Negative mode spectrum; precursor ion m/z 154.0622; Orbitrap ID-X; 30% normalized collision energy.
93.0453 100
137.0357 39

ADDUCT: [M-H]-
CANDIDATE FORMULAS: C6H9N3O2 (0.0 ppm)
FORMULA: C6H9N3O2
NEUTRAL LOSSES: H3N (ammonia) to 137.0357
CLASS: Carboxylic acids and derivatives / Amino acids, peptides, and analogues
NP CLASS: Amino acids and Peptides / Small peptides
NAME: L-histidine
SMILES: NC(Cc1cnc[nH]1)C(=O)O
REPORTED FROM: Caenorhabditis elegans, Phaseolus vulgaris, Trigonella foenum-graecum and others
